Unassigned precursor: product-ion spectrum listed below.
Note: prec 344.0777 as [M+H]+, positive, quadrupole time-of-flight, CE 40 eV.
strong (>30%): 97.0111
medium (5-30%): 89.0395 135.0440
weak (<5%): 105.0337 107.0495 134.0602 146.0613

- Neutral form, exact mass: 343.0701
- For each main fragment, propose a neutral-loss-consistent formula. 135.0440 C8H7O2+, 97.0111 C5H5S+, 89.0395 C7H5+
- Proposed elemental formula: C18H17NO2S2
- What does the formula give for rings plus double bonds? 11
- What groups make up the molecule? amide; alcohol; benzene ring; thiophene
- Structure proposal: O=C(c1cccc(CO)c1)N(Cc1cccs1)Cc1cccs1
